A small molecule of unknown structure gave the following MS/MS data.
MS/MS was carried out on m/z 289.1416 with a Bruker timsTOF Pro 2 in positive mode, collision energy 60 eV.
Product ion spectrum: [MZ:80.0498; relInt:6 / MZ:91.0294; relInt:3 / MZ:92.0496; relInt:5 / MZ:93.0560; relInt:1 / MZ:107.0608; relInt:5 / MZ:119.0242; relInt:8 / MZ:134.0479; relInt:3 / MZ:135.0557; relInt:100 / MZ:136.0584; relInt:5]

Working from [M+H]+: M = 289.1416 - 1.0073 = 288.1343 Da.
Taking C13H16N6O2 from the 26 candidates at 10 ppm (+2.9 ppm error, RDBE 9).
Annotated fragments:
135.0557 C7H7N2O+, loss of C6H10N4O
119.0242 C6H3N2O+, loss of C7H14N4O
107.0608 C6H7N2+, loss of C7H10N4O2
92.0496 C6H6N+, loss of C7H11N5O2
80.0498 C5H6N+, loss of C8H11N5O2
The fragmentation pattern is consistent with Cc1ccc(NC(=O)N2CC(O)C(n3ccnn3)C2)cn1, formula C13H16N6O2.
